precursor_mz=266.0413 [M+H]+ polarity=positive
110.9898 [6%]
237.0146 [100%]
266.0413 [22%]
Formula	C11H11N3OS2
Fragments	237.0146 C10H9N2OS2+, 110.9898 C5H3OS+
Groups	amide, secondary amine, thiophene, thiazole
Smiles	O=C(Nc1nc2c(s1)CNCC2)c1ccsc1
Instrument	Orbitrap ID-X
Collision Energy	NCE 15
